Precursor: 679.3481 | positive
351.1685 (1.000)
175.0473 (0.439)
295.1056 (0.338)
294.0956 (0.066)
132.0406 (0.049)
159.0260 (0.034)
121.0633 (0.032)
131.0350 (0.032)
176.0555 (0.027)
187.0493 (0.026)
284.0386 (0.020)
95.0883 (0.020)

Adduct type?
[2M+Na]+
Best-fit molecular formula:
C19H24N2O3
Which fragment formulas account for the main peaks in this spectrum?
351.1685 C19H24N2NaO3+; 295.1056 C15H16N2NaO3+; 175.0473 C7H8N2NaO2+
How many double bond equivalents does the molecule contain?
9
Report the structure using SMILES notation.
CCC(C)Oc1cc(C)ccc1CNC(=O)c1c[nH]c(C)cc1=O
Instrument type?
Bruker timsTOF Pro 2
Energy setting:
60 eV
Collision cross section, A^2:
246.6
